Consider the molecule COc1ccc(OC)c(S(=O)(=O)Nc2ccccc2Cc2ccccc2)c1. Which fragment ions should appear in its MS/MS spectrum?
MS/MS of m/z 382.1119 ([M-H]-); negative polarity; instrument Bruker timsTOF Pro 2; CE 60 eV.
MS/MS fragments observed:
1) [107.053,0.085]
2) [121.028,0.349] <C7H5O2->
3) [123.009,0.864]
4) [182.096,0.056] <C13H12N->
5) [182.099,0.072]
6) [210.059,0.078]
7) [268.078,0.171]
8) [270.093,1.000]
